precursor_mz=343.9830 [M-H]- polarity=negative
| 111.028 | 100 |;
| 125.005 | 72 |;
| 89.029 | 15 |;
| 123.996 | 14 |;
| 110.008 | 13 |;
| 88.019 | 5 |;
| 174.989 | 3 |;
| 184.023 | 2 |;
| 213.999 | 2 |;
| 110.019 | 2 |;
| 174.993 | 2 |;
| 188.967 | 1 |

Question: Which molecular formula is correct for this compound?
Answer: C13H12ClNO4S2
Question: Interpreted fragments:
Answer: 123.996 C6H3ClN-, 111.028 C6H7S-, 89.029 C6H3N-
Question: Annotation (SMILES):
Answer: CCc1ccc(S(=O)(=O)Nc2ccc(Cl)c(C(=O)O)c2)s1
Question: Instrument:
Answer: Bruker timsTOF Pro 2
Question: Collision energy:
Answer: 60 eV
Question: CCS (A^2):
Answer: 174.1
